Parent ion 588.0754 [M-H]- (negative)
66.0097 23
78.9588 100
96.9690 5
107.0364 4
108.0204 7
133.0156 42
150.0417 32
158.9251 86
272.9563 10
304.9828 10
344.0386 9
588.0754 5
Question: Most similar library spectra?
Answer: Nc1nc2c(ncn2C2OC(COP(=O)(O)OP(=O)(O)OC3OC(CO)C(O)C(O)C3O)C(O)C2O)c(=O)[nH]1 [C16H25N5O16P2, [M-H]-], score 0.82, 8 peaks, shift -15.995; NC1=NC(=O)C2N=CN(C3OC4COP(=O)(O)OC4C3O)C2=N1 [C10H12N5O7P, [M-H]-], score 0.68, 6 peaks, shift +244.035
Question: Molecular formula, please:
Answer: C16H25N5O15P2
Question: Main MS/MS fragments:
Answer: 158.9251 HO6P2-, 133.0156 C5HN4O-, 78.9588 O3P-
Question: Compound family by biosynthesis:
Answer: Carbohydrates / Nucleosides
Question: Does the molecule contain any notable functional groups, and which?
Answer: alcohol; phosphate; imidazole; pyrimidine
Question: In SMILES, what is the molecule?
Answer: C1(O)C(COP(=O)(O)OP(=O)(O)OC2OC(C)C(O)C(O)C2O)OC(n2cnc3c(=O)nc(N)[nH]c32)C1O
Question: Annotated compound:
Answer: GDP-L-fucose
Question: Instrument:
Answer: Orbitrap ID-X, MSn scans merged into one pseudo-MS2
Question: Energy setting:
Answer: merged NCE 20/40/45/60
